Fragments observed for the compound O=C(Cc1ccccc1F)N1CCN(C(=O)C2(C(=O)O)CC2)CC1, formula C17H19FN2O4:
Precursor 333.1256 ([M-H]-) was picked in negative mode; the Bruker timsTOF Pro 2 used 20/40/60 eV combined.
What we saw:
<pre>
289.136,"1.00" <C16H18FN2O2->
135.025,"0.92" <C8H4FO->
153.103,"0.72" <C8H13N2O->
109.046,"0.60" <C7H6F->
269.130,"0.26" <C16H17N2O2->
110.061,"0.24" <C6H8NO->
84.046,"0.18" <C4H6NO->
333.126,"0.06" <C17H18FN2O4->
</pre>
